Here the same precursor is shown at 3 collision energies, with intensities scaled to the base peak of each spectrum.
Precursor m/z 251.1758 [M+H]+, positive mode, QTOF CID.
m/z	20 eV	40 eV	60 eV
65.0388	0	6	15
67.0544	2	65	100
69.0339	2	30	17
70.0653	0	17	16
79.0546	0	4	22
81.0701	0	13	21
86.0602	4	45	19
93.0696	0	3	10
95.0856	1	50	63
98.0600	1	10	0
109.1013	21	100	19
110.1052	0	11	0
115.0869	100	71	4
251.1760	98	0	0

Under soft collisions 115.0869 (C5H11N2O+) leads; under hard collisions 67.0544 (C5H7+) leads.
1. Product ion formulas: 115.0869 C5H11N2O+; 109.1013 C8H13+; 98.0600 C5H8NO+; 95.0856 C7H11+; 93.0696 C7H9+; 86.0602 C4H8NO+; 81.0701 C6H9+; 79.0546 C6H7+
2. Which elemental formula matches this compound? C14H22N2O2
3. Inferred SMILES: CC1(C(N)=O)CN(C(=O)CC2CC3CCC2C3)C1
